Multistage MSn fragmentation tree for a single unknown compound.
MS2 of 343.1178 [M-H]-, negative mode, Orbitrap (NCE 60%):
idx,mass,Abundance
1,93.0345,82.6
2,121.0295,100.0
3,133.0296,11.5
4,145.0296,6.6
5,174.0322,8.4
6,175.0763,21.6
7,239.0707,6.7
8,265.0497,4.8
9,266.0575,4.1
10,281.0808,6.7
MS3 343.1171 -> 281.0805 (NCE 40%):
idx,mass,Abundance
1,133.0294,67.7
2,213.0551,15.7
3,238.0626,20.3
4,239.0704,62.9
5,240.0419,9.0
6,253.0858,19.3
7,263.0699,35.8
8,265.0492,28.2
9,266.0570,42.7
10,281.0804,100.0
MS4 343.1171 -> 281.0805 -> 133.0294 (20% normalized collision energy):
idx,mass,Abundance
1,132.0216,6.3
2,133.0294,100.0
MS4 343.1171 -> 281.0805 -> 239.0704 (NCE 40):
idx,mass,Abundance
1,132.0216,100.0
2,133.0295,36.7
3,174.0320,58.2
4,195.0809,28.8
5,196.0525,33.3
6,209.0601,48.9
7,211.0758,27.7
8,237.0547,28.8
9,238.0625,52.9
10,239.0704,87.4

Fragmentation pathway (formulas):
C19H19O6- -(C2H6O2)-> C17H13O4- -(C9H8O2)-> C8H5O2-
C19H19O6- -(C2H6O2)-> C17H13O4- -(C2H2O)-> C15H11O3-
Proposed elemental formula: C19H20O6. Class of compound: Tetralins. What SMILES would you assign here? C12C(=O)c3cccc(O)c3C(O)C1(O)C(O)CC1=C2C(=O)CC(C)C1. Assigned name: Elmycin A. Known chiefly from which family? Streptomycetaceae.
